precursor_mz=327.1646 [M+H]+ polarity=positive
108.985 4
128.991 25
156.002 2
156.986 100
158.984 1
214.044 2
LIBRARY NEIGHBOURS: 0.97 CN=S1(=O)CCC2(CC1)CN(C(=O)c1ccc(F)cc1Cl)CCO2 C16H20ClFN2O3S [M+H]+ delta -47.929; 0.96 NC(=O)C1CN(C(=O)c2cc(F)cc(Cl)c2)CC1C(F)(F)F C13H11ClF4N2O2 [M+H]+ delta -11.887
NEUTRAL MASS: 326.1561
FORMULA: C17H24ClFN2O
RDBE: 6
SMILES: CC1CC(C)CN(CC(C)NC(=O)c2ccc(Cl)cc2F)C1
INSTRUMENT: Bruker timsTOF Pro 2
COLLISION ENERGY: 60 eV
